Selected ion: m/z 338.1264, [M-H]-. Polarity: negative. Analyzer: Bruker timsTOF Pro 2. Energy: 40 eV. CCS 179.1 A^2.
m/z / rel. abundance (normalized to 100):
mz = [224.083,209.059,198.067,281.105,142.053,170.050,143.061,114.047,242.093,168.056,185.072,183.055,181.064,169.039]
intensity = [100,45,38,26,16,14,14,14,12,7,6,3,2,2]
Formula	C17H17N5O3
Rdbe	12
Smiles	Cc1nnc(COC2CN(C(=O)c3c[nH]nc3-c3ccccc3)C2)o1
